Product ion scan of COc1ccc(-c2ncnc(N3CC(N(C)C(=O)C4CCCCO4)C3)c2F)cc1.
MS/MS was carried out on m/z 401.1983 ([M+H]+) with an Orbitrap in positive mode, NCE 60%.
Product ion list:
 Peak m/z abundance Annotation
-----------------------------
  56.0493      0.09    C3H6N+
  67.0541      0.06     C5H7+
  70.0649      0.10    C4H8N+
  85.0645      0.16    C5H9O+
  98.0598      0.13   C5H8NO+
  98.0959      0.09   C6H12N+
 189.0459      0.04 C10H6FN2O+
 215.0855      0.04
 217.0647      0.07
 220.0881      0.11 C11H11FN3O+
 232.0881      1.00 C12H11FN3O+
 238.0976      0.05 C14H12N3O+
 243.0805      0.07
 246.1035      0.05 C13H13FN3O+
 258.1039      0.61 C14H13FN3O+
 260.1192      0.04 C14H15FN3O+
